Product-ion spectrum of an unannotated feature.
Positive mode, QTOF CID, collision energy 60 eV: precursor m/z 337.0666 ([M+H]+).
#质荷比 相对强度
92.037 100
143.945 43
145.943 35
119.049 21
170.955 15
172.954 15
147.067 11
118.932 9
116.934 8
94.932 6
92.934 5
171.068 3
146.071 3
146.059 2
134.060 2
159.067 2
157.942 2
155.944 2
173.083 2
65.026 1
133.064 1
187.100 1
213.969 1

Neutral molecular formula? C14H17BrN4O. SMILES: CC1CN(c2nnc3ccc(Br)cn23)CC(C2CC2)O1.
